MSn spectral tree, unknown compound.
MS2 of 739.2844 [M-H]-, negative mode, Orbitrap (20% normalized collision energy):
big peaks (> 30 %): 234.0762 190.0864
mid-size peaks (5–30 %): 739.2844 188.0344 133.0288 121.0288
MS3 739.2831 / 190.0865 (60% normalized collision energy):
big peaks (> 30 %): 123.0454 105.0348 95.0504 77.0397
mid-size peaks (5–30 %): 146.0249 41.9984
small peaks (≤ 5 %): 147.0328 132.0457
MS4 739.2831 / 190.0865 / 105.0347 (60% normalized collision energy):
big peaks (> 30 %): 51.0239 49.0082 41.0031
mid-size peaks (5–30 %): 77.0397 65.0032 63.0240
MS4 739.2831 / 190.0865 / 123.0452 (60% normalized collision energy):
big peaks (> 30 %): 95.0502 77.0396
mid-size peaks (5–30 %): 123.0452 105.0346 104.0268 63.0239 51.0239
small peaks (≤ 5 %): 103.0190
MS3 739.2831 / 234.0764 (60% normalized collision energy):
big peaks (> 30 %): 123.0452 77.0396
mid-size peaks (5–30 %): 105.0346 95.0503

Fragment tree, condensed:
C37H47N4O8S2-, minus C26H35N3O6S2 gives C11H12NO2-, minus C4H7NO gives C7H5O-
Q: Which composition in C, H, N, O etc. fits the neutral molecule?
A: C37H48N4O8S2
Q: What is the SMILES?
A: CCCCC1(CCCC)CN(c2ccccc2)c2cc(SC)c(OCC(=O)NC(C(=O)NC(CC)C(=O)O)c3ccc(O)cc3)cc2S(=O)(=O)N1
Q: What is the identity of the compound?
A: Odevixibat
